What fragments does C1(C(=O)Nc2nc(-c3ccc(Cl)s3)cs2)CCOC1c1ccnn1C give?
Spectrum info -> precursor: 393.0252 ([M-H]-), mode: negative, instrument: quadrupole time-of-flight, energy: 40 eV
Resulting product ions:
m/z: 219.0889 214.9511 213.9430 393.0250 357.0491 178.9737 302.0421 177.9663
Rel. Int.: 100 67 27 22 11 9 5 4
assignment: - [C7H4ClN2S2-] [C7H3ClN2S2-] [C16H14ClN4O2S2-] [C16H13N4O2S2-] [C7H3N2S2-] - [C7H2N2S2-]
